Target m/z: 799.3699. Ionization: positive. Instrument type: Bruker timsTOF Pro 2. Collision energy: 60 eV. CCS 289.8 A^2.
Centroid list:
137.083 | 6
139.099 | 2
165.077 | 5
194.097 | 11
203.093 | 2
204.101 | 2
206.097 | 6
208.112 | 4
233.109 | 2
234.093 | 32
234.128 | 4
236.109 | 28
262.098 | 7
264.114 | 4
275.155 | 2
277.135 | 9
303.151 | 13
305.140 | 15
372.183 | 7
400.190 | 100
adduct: [2M+H]+
formula: C22H21N7O
rdbe: 16
groups: amide; benzene ring
smiles: Cc1c(C(=O)N2CCn3cnnc3C2C)nnn1-c1ccc(-c2ccccc2)cc1
